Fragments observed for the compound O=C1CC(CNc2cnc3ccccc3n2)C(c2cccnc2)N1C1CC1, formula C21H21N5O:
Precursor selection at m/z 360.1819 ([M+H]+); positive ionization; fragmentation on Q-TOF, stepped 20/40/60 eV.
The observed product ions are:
strong (>30%): 118.066 [C8H8N+] 158.072 [C9H8N3+] 360.182 [C21H22N5O+]
medium (5-30%): 92.050 [C6H6N+] 117.058 [C8H7N+] 129.046 [C8H5N2+] 130.066 [C9H8N+] 146.062 [C9H8NO+] 149.108 [C9H13N2+] 203.119 [C12H15N2O+] 242.129 275.130 [C17H15N4+] 303.124 [C18H15N4O+]
Collision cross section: 186.1
